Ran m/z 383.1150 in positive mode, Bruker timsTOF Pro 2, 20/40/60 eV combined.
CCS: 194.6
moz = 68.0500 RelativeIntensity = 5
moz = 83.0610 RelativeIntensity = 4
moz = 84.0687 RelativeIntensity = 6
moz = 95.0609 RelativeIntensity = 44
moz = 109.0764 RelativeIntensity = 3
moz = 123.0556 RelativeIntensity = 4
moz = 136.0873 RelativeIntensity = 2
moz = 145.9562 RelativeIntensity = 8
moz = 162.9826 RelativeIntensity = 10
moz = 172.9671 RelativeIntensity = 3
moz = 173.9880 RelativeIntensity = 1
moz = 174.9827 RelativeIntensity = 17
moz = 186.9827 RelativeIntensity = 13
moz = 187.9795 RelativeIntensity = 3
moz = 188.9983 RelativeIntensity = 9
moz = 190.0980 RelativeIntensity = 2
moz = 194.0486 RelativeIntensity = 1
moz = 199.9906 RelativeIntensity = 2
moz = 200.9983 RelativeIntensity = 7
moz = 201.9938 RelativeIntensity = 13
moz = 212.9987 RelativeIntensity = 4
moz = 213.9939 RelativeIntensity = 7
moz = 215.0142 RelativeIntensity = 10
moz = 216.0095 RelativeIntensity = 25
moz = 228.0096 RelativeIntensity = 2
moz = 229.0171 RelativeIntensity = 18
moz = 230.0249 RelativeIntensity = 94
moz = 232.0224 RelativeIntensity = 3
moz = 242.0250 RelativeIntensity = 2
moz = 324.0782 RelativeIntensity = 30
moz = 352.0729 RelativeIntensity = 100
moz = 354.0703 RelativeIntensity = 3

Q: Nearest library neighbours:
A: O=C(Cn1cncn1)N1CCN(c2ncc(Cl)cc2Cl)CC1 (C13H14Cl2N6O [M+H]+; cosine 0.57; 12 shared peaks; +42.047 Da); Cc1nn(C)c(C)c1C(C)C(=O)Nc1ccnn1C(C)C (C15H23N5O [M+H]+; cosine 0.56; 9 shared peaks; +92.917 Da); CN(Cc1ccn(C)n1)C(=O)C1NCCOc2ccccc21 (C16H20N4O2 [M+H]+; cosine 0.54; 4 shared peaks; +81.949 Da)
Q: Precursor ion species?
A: [M+H]+
Q: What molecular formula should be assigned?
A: C16H20Cl2N6O
Q: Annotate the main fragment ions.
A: 352.0729 C15H16Cl2N5O+, 324.0782 C14H16Cl2N5+, 230.0249 C9H10Cl2N3+, 216.0095 C8H8Cl2N3+, 201.9938 C7H6Cl2N3+, 186.9827 C7H5Cl2N2+, 174.9827 C6H5Cl2N2+, 95.0609 C5H7N2+
Q: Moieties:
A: amide; secondary amine; pyridine; piperazine; pyrazole; aryl chloride
Q: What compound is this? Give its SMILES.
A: CNC(C(=O)N1CCN(c2ncc(Cl)cc2Cl)CC1)c1cnn(C)c1
